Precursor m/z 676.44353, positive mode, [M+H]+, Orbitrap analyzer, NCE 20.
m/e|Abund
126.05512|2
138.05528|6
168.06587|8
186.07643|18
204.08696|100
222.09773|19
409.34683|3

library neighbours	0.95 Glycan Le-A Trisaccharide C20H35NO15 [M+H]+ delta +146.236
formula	C38H61NO9
fragments	409.34683 C29H45O+, 222.09773 C8H16NO6+, 204.08696 C8H14NO5+, 186.07643 C8H12NO4+, 168.06587 C8H10NO3+, 138.05528 C7H8NO2+
class	Lipids and lipid-like molecules > Prenol lipids > Terpene glycosides
np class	Terpenoids; Triterpenoids; Oleanane triterpenoids
groups	carboxylic acid, amide, alcohol, glycoside
smiles	CC(=O)NC1C(OC2CCC3(C)C(CCC4(C)C3CC=C3C5CC(C)(C)CCC5(C(=O)O)C(O)CC34C)C2(C)C)OC(CO)C(O)C1O
main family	Fabaceae
